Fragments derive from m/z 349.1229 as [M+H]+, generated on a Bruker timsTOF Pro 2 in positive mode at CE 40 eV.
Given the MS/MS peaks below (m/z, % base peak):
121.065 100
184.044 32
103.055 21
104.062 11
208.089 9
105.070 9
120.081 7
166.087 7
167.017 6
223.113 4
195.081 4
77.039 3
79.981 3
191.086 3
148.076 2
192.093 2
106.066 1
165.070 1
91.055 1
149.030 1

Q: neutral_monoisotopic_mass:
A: 348.1144
Q: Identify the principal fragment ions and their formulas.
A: 184.044 C8H10NO2S+, 121.065 C8H9O+, 105.070 C8H9+, 104.062 C8H8+, 103.055 C8H7+
Q: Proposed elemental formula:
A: C17H20N2O4S
Q: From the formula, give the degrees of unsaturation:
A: 9
Q: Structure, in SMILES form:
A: COc1ccc(CC(=O)NC(C)c2cccc(S(N)(=O)=O)c2)cc1
